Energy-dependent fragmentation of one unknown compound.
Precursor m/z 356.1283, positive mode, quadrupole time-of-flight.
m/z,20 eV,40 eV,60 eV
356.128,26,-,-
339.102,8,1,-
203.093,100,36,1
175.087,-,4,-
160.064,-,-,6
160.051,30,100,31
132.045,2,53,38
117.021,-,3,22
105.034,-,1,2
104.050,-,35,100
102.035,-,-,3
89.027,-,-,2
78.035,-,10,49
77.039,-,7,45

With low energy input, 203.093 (C10H11N4O+) is the prominent product ion; with high energy input, 104.050 (C7H6N+) is.
{"adduct": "[M+H]+", "fragments": "203.093 C10H11N4O+, 160.051 C8H6N3O+, 132.045 C8H6NO+, 104.050 C7H6N+, 77.039 C6H5+", "formula": "C18H18ClN5O", "smiles": "Cn1nnc2ccc(C(=O)N3CCNCC3c3cccc(Cl)c3)cc21"}
